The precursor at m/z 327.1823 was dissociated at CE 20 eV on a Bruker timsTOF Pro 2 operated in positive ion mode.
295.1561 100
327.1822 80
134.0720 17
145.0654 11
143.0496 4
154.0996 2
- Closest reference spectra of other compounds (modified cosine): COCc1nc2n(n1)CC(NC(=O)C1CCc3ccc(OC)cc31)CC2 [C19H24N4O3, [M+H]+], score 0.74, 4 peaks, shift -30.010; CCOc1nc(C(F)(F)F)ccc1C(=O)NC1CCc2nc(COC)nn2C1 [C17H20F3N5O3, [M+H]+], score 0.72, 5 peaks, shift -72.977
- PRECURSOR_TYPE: [M+H]+
- Monoisotopic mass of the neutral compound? 326.1743
- Candidate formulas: C18H22N4O2 (+2.3 ppm), C14H27FO7 (+2.9 ppm), C13H28FN2O4P (-6.3 ppm), C17H26O6 (+6.4 ppm); 33 CHNOPSFCl formulas within 10 ppm
- Determine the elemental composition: C18H22N4O2
- What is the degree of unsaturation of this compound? 10
- Detected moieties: amide, methoxy, benzene ring
- Output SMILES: COCc1nc2n(n1)CC(NC(=O)c1cccc3c1CCC3)CC2
